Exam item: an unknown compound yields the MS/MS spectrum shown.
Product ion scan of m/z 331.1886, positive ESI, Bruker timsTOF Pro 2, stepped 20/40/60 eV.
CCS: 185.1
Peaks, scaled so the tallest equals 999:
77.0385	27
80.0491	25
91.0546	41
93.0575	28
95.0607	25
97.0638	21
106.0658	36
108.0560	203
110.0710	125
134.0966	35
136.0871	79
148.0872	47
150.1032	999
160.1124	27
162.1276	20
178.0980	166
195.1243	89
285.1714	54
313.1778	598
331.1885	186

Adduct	[M+H]+
Fragments	313.1778 C16H21N6O+; 178.0980 C9H12N3O+; 150.1032 C8H12N3+; 110.0710 C5H8N3+; 108.0560 C5H6N3+
Neutral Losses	H2O (water) to 313.1778
Formula	C16H22N6O2
Rdbe	9
Smiles	Cn1cc(N2CCCC(n3cc(CC4(O)CCC4)nn3)C2=O)cn1
